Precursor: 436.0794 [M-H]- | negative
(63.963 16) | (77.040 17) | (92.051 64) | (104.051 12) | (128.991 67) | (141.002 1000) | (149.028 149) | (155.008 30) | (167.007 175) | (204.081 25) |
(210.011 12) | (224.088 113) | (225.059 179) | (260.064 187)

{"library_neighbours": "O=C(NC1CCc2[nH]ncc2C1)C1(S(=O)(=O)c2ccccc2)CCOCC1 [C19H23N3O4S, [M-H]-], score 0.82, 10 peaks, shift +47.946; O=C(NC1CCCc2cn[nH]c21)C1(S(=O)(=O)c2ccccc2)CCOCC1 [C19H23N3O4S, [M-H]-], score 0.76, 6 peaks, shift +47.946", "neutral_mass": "437.0864", "candidate_formulas": "C21H21ClFNO4S (+0.7 ppm), C20H16N5O5P (-5.1 ppm), C17H25ClNO6PS (+8.7 ppm), C14H15ClF3N7O4 (+9.3 ppm), C12H22Cl2F5N3O4 (-9.3 ppm); 278 CHNOPSFCl formulas within 10 ppm", "formula": "C21H21ClFNO4S", "fragments": "260.064 C15H12ClFN-; 225.059 C11H13O3S-; 167.007 C9H5ClF-; 149.028 C5H9O3S-; 141.002 C6H5O2S-", "smiles": "O=C(NC1CC1c1ccc(Cl)c(F)c1)C1(S(=O)(=O)c2ccccc2)CCOCC1", "name": "4-(benzenesulfonyl)-N-[(1R,2S)-2-(4-chloro-3-fluorophenyl)cyclopropyl]oxane-4-carboxamide", "instrument": "Bruker timsTOF Pro 2", "collision_energy": "40 eV", "ccs": "197.4"}
